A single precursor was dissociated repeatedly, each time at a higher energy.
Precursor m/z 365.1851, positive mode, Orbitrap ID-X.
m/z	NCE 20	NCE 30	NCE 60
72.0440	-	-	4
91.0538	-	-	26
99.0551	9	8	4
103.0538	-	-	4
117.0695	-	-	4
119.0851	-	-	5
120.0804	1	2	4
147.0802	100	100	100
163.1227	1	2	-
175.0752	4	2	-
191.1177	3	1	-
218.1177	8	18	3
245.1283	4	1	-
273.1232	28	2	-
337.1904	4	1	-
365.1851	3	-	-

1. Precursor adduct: [M+H]+
2. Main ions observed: 273.1232 C15H17N2O3+; 218.1177 C13H16NO2+; 147.0802 C10H11O+; 91.0538 C7H7+
3. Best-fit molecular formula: C22H24N2O3
4. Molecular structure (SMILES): c1(OC)ccc2c(c1)C(C(=O)N1CCNC(=O)C1c1ccccc1C)CC2
5. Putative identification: 4-(6-methoxy-2,3-dihydro-1H-indene-1-carbonyl)-3-(2-methylphenyl)piperazin-2-one
